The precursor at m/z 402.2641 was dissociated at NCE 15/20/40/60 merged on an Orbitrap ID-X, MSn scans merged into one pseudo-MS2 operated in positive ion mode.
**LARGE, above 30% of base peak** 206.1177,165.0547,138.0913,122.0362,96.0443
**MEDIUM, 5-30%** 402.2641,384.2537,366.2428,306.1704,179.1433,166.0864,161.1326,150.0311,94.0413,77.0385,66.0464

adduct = [M+H-H2O]+
formula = C24H37NO5
fragments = 384.2537 C24H34NO3+, 366.2428 C24H32NO2+, 306.1704 C17H24NO4+, 96.0443 C5H6NO+, 94.0413 C6H6O+, 66.0464 C5H6+
np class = Alkaloids / Pseudoalkaloids
smiles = CC1=CC2C=C(C)C(C)C3C(CC(C)C)NC(=O)C23C(=O)CC(O)C(O)C(O)CC1
